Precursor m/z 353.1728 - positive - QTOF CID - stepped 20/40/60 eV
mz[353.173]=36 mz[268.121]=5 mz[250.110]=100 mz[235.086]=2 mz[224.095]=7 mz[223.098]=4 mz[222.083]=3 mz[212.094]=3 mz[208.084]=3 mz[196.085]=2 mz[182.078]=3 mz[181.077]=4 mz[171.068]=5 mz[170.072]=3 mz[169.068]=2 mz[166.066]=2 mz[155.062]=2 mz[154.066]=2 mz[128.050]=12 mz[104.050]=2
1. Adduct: [M+H]+
2. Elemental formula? C18H20N6O2
3. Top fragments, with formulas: 268.121 C14H14N5O+, 250.110 C14H12N5+, 224.095 C12H10N5+
4. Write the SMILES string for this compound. CC(C)NC(=O)OC1CN(c2cc(-c3ccccc3)nc3ncnn23)C1
